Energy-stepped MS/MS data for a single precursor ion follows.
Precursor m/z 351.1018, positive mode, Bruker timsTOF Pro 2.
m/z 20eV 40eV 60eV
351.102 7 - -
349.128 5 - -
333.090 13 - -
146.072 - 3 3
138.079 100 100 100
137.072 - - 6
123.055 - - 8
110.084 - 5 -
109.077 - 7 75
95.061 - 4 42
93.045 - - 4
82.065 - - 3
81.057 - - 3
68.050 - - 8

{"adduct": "[M+H]+", "fragments": "333.090 C16H17N2O4S+; 138.079 C7H10N2O+; 109.077 C6H9N2+; 95.061 C5H7N2+", "formula": "C16H18N2O5S", "smiles": "Cc1cc(S(=O)(=O)Nc2c(C)ccn(C)c2=O)cc(C(=O)O)c1C"}
